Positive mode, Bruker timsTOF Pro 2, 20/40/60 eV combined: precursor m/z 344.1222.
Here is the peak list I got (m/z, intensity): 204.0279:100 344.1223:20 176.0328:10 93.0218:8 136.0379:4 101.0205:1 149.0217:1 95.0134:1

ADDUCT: [M+H]+
NEUTRAL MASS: 343.1144
PRECURSOR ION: C15H17F3N3O3+
FRAGMENTS: 204.0279 C8H5F3NO2+, 176.0328 C7H5F3NO+
FORMULA: C15H16F3N3O3
RDBE: 8
GROUPS: amide; lactam; pyridine; piperidine; trifluoromethyl
SMILES: O=C1NCC2C1CCCN2C(=O)c1ccc(OCC(F)(F)F)nc1
